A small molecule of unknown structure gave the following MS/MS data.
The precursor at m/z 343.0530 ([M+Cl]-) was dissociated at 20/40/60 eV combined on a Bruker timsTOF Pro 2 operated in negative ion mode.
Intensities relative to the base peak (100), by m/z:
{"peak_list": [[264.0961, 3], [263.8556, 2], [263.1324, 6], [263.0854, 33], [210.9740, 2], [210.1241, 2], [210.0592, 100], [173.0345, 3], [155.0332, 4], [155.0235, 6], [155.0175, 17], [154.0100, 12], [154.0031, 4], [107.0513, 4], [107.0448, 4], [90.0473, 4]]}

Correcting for [M+Cl]-, the parent compound comes out at 343.0530 - 34.9694 = 308.0836 Da.
Neutral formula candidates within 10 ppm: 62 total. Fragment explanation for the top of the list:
C13H14FN4O2P -0.8 ppm, 95%
C12H10F2N6O2 +0.9 ppm, 95%
C14H16N2O4S +1.7 ppm, 95%
Coverage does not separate C14H16N2O4S from C12H10F2N6O2; the formula is C14H16N2O4S (+1.7 ppm, RDBE 8).
What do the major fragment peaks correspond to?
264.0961 C13H16N2O2S-, loss of CClO2
263.0854 C13H15N2O2S-, loss of CHClO2
210.0592 C10H12NO2S-, loss of C4H4ClNO2
155.0175 C7H7O2S-, loss of C7H9ClN2O2
107.0513 C7H7O-, loss of C7H9ClN2O3S
90.0473 C7H6-, loss of C7H10ClN2O4S
Answer: C14H16N2O4S, C=CCN(CCC#N)S(=O)(=O)c1cccc(CC(=O)O)c1
